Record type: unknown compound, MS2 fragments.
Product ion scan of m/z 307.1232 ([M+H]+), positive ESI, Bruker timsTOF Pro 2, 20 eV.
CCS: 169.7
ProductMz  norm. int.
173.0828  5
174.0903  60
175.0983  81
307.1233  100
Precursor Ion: C14H19N4O2S+
Fragments: 175.0983 C9H11N4+; 173.0828 C9H9N4+
Formula: C14H18N4O2S
Rdbe: 8
Groups: aniline nitrogen, sulfonamide, benzene ring
Smiles: Cn1cnnc1-c1ccccc1NS(=O)(=O)CC1CCC1
